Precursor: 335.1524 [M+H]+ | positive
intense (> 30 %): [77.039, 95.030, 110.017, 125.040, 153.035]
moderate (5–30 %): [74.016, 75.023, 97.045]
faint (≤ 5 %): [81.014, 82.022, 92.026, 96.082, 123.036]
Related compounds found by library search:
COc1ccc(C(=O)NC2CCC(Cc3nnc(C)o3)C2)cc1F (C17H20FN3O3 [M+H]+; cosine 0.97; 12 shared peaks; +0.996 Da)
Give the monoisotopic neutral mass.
334.1441
Possible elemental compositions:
C11H23ClN8S (-1.1 ppm), C16H19FN4O3 (+3.0 ppm), C13H25F3O4S (+7.7 ppm), C21H19FN2O (-9.0 ppm); 54 CHNOPSFCl formulas within 10 ppm
Molecular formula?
C16H19FN4O3
Elemental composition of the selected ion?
C16H20FN4O3+
Which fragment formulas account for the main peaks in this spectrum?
153.035 C8H6FO2+; 125.040 C7H6FO+; 97.045 C6H6F+; 96.082 C6H10N+; 95.030 C6H4F+; 82.022 C5H3F+; 75.023 C6H3+
Output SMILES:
COc1ccc(C(=O)N2CCCC(O)(Cn3ccnn3)C2)cc1F
MS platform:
Bruker timsTOF Pro 2
Energy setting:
60 eV
CCS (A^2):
175.8
